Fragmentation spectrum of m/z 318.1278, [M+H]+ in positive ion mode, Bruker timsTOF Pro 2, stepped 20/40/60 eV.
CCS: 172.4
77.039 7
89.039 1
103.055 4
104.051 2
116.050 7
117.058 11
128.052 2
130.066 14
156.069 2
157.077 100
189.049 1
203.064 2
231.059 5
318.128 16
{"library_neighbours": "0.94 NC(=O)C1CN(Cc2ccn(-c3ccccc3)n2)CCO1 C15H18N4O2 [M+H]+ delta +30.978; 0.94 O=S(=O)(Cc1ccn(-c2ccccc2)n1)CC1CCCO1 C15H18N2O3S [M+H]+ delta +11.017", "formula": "C16H19N3O2S", "fragments": "231.059 C12H11N2OS+; 157.077 C10H9N2+; 77.039 C6H5+", "neutral_losses": "C4H9NO (morpholine) to 231.059", "diagnostic_ions": "77.039 = phenyl", "smiles": "O=C(CSCc1ccn(-c2ccccc2)n1)N1CCOCC1", "name": "1-(morpholin-4-yl)-2-{[(1-phenyl-1H-pyrazol-3-yl)methyl]sulfanyl}ethan-1-one"}
